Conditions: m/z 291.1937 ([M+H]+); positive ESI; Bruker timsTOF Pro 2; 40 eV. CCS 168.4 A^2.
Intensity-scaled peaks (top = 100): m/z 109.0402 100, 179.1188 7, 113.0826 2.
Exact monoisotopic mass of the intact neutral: 290.1855
Possible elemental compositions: C14H22N6O (+3.2 ppm), C16H28F2S (-5.4 ppm), C11H26N6OS (-8.5 ppm); 12 CHNOPSFCl formulas within 10 ppm
Empirical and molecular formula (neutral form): C14H22N6O
Looking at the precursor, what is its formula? C14H23N6O+
Functional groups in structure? amide, pyrazole
Top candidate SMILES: CCC(CC)n1nc(C(=O)N(C)Cc2nnc[nH]2)cc1C
